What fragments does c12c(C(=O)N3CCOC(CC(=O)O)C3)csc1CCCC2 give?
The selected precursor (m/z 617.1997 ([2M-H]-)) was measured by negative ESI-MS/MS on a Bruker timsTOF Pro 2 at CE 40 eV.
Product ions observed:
[(137.043 : 3) [C8H9S-], (181.033 : 38) [C9H9O2S-], (224.074 : 3) [C11H14NO2S-], (264.107 : 4) [C14H18NO2S-], (308.096 : 100) [C15H18NO4S-]]
Ion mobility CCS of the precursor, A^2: 237.6
